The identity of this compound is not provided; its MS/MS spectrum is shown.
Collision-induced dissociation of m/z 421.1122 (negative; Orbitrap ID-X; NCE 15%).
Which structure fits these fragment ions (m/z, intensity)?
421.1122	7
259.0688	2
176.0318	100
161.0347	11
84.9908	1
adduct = [M-H]-
formula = C19H17F3N4O4
smiles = O=C(NCCCn1nc(-c2ccco2)ccc1=O)Nc1ccc(OC(F)(F)F)cc1
